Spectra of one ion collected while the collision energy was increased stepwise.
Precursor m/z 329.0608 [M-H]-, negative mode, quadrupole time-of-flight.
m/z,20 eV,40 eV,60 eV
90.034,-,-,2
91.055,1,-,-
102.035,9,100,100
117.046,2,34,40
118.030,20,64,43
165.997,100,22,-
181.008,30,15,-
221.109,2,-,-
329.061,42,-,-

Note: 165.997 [C7H4NO2S-] is the top peak at low CE, replaced by 102.035 [C7H4N-] once the energy is high.
Question: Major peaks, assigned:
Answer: 181.008 C7H5N2O2S-; 165.997 C7H4NO2S-; 102.035 C7H4N-
Question: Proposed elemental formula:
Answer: C16H14N2O4S
Question: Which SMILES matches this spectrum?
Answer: N#Cc1ccc(S(=O)(=O)NC(Cc2ccccc2)C(=O)O)cc1
